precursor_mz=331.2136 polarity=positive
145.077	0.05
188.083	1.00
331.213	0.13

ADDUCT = [M+H]+
FORMULA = C18H26N4O2
PRECURSOR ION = C18H27N4O2+
FRAGMENTS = 188.083 C10H10N3O+, 145.077 C9H9N2+
SMILES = C1OCCN(C(=O)NCc2cn3c(C)cccc3n2)C1CC(C)C
INSTRUMENT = Bruker timsTOF Pro 2
COLLISION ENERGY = 20 eV
CCS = 184.3
